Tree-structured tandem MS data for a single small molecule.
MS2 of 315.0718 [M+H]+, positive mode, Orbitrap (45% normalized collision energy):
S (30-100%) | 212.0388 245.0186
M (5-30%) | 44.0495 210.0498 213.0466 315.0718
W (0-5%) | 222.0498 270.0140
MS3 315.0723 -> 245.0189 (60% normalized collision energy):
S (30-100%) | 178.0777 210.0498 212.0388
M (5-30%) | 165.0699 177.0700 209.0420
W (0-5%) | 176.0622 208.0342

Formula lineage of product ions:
C17H16ClN2S+ -(C3H6N2)-> C14H10ClS+
- Give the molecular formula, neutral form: C17H15ClN2S
- Which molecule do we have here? 2-(2-chloro-6,11-dihydrodibenzo[b,e]thiepin-11-yl)-4,5-dihydro-1H-imidazole
- Structure, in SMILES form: Clc1ccc2c(c1)C(C1=NCCN1)c1ccccc1CS2
